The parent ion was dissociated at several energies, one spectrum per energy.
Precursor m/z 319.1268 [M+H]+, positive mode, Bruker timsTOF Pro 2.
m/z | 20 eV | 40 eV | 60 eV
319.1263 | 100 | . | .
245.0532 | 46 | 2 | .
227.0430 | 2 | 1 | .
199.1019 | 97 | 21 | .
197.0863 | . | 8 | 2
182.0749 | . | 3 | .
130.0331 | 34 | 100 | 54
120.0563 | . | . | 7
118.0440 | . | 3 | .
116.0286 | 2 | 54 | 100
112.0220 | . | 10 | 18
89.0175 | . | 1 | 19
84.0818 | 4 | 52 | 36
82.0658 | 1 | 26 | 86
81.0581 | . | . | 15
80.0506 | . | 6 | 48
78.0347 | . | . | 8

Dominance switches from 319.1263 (C12H23N4O2S2+) to 116.0286 (C3H6N3S+) across the collision energy range.
What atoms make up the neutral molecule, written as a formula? C12H22N4O2S2. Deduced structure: Cc1nsc(NC2CCN(S(=O)(=O)C(C)(C)C)CC2)n1.
